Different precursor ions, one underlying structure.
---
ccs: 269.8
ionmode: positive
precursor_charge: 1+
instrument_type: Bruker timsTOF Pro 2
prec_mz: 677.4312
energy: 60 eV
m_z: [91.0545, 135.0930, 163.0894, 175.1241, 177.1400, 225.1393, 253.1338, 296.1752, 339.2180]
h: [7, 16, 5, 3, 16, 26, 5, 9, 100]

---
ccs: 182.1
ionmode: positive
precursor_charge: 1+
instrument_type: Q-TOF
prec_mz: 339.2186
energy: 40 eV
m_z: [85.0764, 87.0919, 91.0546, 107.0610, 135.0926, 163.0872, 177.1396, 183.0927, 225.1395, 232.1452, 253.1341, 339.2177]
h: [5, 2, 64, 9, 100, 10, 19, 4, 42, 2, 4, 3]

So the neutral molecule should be 338.2120 from 677.4312 as [2M+H]+; 338.2113 from 339.2186 as [M+H]+.
1. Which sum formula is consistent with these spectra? C20H26N4O
2. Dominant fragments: from the [M+H]+ precursor, 177.1396 C11H17N2+; 163.0872 C9H11N2O+; 135.0926 C8H11N2+; 107.0610 C6H7N2+; 91.0546 C7H7+
3. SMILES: O=C(Cc1cnn2c1CCCC2)N1CCN(Cc2ccccc2)CC1
4. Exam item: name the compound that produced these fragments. 1-(4-benzylpiperazin-1-yl)-2-{4H,5H,6H,7H-pyrazolo[1,5-a]pyridin-3-yl}ethan-1-one
